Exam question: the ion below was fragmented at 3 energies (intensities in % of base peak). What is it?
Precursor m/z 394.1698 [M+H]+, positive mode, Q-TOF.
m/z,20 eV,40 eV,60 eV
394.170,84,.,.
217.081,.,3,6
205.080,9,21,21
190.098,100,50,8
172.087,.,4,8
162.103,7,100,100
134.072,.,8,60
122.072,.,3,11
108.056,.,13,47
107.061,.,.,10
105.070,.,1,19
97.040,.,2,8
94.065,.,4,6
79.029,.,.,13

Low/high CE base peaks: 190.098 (C10H12N3O+) / 162.103 (C9H12N3+).
Which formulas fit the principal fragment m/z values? 205.080 C11H13N2S+, 190.098 C10H12N3O+, 162.103 C9H12N3+, 134.072 C7H8N3+, 122.072 C6H8N3+, 108.056 C5H6N3+, 105.070 C8H9+, 79.029 C4H3N2+
Assigned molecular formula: C21H23N5OS
Best-matching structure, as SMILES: Cc1ccccc1Cc1cnc(NC(=O)C2CCCN(c3cnccn3)C2)s1
